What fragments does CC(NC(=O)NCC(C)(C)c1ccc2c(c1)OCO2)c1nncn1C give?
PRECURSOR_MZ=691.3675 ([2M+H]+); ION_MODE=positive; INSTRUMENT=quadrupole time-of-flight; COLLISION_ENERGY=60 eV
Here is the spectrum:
ProductMz | 84.056 | 110.071 | 127.099 | 153.078 | 154.076 | 177.091
rel. int. | 84 | 12 | 97 | 100 | 2 | 24
annotation | C3H6N3+ | C5H8N3+ | C5H11N4+ | C6H9N4O+ | - | C11H13O2+
Ion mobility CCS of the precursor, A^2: 248.8
